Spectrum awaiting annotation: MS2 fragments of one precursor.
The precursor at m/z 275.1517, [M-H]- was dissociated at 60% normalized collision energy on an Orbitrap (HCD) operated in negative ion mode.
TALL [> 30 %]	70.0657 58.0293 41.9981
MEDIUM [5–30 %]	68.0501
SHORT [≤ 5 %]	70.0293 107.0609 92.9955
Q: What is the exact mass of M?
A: 276.1586
Q: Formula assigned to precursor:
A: C14H19N4O2-
Q: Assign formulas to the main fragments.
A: 70.0657 C4H8N-; 58.0293 C2H4NO-; 41.9981 CNO-
Q: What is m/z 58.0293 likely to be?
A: C2H4NO-
Q: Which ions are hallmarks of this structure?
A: 41.9981 = cyanate
Q: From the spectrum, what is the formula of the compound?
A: C14H20N4O2
Q: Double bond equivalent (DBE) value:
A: 7
Q: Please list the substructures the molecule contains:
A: amide; urea; pyridine
Q: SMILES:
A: CC(=O)N1CCCN(C(=O)Nc2ccncc2C)CC1
